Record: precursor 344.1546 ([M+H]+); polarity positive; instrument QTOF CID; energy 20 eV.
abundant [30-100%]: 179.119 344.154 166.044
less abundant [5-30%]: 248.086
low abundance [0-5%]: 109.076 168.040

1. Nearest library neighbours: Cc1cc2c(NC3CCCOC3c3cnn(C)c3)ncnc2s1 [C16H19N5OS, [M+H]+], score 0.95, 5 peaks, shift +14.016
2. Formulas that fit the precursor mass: C13H24ClF2N3O3 (-0.3 ppm), C17H21N5OS (+1.9 ppm), C15H23FN3O3P (+3.5 ppm), C11H24Cl2FN7 (+5.5 ppm); 48 CHNOPSFCl formulas within 10 ppm
3. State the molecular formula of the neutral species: C17H21N5OS
4. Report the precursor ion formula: C17H22N5OS+
5. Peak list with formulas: 248.086 C12H14N3OS+, 179.119 C10H15N2O+, 166.044 C7H8N3S+
6. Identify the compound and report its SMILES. CCn1cc(C2OCCCC2Nc2ncnc3sc(C)cc23)cn1
7. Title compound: N-[(2R,3S)-2-(1-ethyl-1H-pyrazol-4-yl)oxan-3-yl]-6-methylthieno[2,3-d]pyrimidin-4-amine
